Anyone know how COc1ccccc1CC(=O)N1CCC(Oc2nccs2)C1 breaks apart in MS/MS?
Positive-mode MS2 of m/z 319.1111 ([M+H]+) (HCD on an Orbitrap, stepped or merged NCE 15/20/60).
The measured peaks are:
# m/z|norm. int.
70.065|100
319.111|17
218.118|17
121.065|13
91.054|8
109.064|3
93.070|3
102.001|3
180.984|2
119.060|2
